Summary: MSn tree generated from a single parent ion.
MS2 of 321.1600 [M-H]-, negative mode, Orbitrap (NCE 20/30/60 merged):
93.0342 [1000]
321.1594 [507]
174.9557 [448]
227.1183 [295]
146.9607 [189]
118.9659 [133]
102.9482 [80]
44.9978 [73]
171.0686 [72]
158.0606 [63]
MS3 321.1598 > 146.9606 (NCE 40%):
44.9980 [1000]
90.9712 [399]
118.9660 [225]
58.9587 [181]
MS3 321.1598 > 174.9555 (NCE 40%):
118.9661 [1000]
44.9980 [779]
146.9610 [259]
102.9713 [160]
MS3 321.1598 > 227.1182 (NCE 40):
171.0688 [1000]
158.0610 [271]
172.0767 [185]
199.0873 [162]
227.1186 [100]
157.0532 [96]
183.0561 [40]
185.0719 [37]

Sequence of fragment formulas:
C20H21N2O2- -(C6H6O)-> C14H15N2O-
{"formula": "C20H22N2O2", "smiles": "Cc1ccc2[nH]c(CNCCCOc3ccccc3)cc(=O)c2c1"}
